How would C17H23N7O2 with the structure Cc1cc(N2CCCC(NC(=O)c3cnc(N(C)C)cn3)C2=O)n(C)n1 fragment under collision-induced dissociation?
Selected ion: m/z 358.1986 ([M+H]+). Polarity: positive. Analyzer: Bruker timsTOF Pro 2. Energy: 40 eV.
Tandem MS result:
80.0378 (6, C4H4N2+), 95.0610 (56, C5H7N2+), 122.0719 (32, C6H8N3+), 124.0876 (5, C6H10N3+), 136.0875 (3, C7H10N3+), 140.0825 (4, C6H10N3O+), 150.0668 (88, C7H8N3O+), 150.1022 (2, C8H12N3+), 151.1109 (12), 160.0875 (2, C9H10N3+), 164.1188 (100, C9H14N3+), 166.1344 (15, C9H16N3+), 182.1293 (6, C9H16N3O+), 203.1296 (2, C11H15N4+)
CCS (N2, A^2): 192.2
